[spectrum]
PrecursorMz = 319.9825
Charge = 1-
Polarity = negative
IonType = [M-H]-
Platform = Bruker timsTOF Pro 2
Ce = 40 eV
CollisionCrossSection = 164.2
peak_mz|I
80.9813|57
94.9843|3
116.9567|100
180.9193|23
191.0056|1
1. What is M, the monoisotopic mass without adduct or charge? 320.9896
2. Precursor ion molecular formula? C11H11ClNO4S2-
3. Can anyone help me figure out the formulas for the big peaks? 180.9193 C4H2ClO2S2-; 116.9567 C4H2ClS-; 80.9813 C4HS-
4. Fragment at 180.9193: C4H2ClO2S2-
5. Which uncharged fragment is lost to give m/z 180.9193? C7H9NO2
6. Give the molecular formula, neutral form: C11H12ClNO4S2
7. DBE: 6
8. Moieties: methoxy; sulfonamide; furan; thiophene; aryl chloride
9. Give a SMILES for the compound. o1cccc1C(COC)NS(=O)(=O)c1ccc(Cl)s1
10. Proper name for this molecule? 5-chloro-N-[1-(furan-2-yl)-2-methoxyethyl]thiophene-2-sulfonamide
